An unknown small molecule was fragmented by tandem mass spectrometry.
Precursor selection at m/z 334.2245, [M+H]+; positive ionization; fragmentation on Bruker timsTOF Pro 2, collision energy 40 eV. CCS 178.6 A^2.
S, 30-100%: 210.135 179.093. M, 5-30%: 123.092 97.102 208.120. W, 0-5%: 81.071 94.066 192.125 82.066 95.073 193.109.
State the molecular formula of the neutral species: C17H27N5O2. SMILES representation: CNC(=O)c1nc(C2CCN(C(=O)CC3CCCC3C)CC2)n[nH]1.
